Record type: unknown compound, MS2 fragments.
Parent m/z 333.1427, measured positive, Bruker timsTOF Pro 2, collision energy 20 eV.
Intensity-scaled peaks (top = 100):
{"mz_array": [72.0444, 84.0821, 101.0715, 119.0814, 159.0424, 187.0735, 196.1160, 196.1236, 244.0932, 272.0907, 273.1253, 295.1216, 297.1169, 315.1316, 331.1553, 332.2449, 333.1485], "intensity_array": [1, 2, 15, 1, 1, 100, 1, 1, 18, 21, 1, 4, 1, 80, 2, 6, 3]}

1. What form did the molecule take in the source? [M+H]+
2. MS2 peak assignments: 315.1316 C15H18F3N2O2+, 272.0907 C13H13F3NO2+, 187.0735 C10H10F3+, 101.0715 C4H9N2O+
3. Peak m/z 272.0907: C13H13F3NO2+
4. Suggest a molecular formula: C15H19F3N2O3
5. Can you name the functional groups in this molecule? amide, alcohol, benzene ring, trifluoromethyl
6. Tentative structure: CC(C)(C(=O)NCC(=O)NCCO)c1cccc(C(F)(F)F)c1
